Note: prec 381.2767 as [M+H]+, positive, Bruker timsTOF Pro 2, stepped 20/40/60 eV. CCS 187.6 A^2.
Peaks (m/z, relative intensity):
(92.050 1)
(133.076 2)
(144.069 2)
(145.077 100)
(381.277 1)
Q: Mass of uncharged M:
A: 380.2688
Q: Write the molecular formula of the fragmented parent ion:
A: C22H33N6+
Q: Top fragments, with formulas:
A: 145.077 C9H9N2+
Q: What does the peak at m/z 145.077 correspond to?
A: C9H9N2+
Q: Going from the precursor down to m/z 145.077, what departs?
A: C13H24N4
Q: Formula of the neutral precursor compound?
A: C22H32N6
Q: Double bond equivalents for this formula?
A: 10
Q: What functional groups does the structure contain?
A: tertiary amine; pyridine; piperidine; imidazole; pyrazole
Q: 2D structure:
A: C1(CN(C)Cc2cnc3c(C)cccn23)CCCN(CC)C1c1cnn(C)c1
